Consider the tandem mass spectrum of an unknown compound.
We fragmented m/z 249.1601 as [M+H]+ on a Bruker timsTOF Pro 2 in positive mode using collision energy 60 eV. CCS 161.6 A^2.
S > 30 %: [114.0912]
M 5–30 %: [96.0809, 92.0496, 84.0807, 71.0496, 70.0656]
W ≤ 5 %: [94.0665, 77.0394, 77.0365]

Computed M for [M+H]+: 249.1601 - 1.0073 = 248.1528
Only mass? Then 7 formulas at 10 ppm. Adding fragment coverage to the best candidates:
C14H20N2O2 +1.4 ppm, 100%
C11H21FN2O3 -3.2 ppm, 96%
C7H17FN8O +7.6 ppm, 96%
Of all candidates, C14H20N2O2 explains the product ions best (+1.4 ppm, RDBE 6).
Going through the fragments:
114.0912 C6H12NO+, loss of C8H9NO
96.0809 C6H10N+, loss of C8H11NO2
84.0807 C5H10N+, loss of C9H11NO2; tetrahydropyridinium (piperidine type)
71.0496 C4H7O+, loss of C10H14N2O
70.0656 C4H8N+, loss of C10H13NO2
Fragment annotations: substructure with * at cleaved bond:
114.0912 *CN1CCC(O)CC1
96.0809 *CN1CCC(*)CC1
84.0807 *C1CCN(*)CC1
The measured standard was 3-(4-hydroxypiperidin-1-yl)-N-phenylpropanamide (C14H20N2O2), SMILES O=C(CCN1CCC(O)CC1)Nc1ccccc1.
